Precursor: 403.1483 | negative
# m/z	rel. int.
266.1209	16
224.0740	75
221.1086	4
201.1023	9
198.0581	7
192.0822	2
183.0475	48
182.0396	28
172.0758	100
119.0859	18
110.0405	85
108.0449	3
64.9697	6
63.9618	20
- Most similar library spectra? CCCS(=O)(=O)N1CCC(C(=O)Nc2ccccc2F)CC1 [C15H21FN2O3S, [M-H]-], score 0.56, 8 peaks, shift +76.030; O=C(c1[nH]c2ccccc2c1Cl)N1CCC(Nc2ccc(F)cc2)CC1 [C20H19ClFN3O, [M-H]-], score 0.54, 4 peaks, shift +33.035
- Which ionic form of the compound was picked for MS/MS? [M-H]-
- Monoisotopic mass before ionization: 404.1570
- Composition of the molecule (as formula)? C21H25FN2O3S
- Propose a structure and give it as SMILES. Cc1cc(C)c(S(=O)(=O)N2CCCC(C(=O)Nc3ccccc3F)C2)c(C)c1
- Which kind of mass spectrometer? Orbitrap ID-X
- Energy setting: 45% (normalized)
